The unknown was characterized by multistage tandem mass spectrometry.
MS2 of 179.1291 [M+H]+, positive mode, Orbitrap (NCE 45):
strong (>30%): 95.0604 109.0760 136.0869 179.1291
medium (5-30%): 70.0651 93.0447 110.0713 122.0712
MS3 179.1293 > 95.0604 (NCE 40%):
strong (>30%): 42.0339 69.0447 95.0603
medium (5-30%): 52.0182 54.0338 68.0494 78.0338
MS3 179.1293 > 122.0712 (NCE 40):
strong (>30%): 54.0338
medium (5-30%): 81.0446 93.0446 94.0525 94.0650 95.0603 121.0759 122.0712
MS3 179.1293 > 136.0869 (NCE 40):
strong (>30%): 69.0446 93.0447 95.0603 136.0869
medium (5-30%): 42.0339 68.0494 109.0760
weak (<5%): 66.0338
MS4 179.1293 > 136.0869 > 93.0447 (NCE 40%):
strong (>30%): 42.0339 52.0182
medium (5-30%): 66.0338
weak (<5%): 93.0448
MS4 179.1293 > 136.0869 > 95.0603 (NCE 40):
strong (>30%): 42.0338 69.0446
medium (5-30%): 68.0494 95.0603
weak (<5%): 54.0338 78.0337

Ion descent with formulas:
C9H15N4+ -(C4H8N2)-> C5H7N2+
C9H15N4+ -(C3H7N)-> C6H8N3+
C9H15N4+ -(C2H5N)-> C7H10N3+ -(C2H5N)-> C5H5N2+
C9H15N4+ -(C2H5N)-> C7H10N3+ -(C2H3N)-> C5H7N2+
Determine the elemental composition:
C9H14N4
Tentative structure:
Cc1nccc(N2CCNCC2)n1
